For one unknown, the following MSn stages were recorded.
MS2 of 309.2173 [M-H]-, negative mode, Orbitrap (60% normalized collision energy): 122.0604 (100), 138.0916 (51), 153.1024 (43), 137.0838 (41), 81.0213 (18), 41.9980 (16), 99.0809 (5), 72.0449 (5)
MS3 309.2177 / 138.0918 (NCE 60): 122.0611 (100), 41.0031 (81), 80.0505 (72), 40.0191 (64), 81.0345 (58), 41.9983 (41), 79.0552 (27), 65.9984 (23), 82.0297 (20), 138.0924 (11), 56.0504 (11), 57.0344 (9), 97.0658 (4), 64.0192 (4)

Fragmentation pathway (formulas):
C17H29N2O3-, minus C9H17NO2 gives C8H12NO-
FORMULA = C17H30N2O3
SMILES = CCCCCC(O)CCC(=O)NNC1=CC(=O)CC(C)(C)C1
